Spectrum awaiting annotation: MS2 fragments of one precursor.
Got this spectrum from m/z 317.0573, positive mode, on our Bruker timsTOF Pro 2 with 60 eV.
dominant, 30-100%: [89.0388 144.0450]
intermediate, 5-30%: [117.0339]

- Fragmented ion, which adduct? [M+H]+
- Parent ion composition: C13H12F3N2O2S+
- Top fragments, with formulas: 144.0450 C9H6NO+
- Proposed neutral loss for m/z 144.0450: C4H6F3NOS
- Formula: C13H11F3N2O2S
- How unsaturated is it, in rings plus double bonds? 8
- Which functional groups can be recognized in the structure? amide; thioether; benzene ring; pyridine; trifluoromethyl
- Enter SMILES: O=C(NCCSC(F)(F)F)c1cc2ccccc2c(=O)[nH]1
- Annotated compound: 1-oxo-N-{2-[(trifluoromethyl)sulfanyl]ethyl}-1,2-dihydroisoquinoline-3-carboxamide
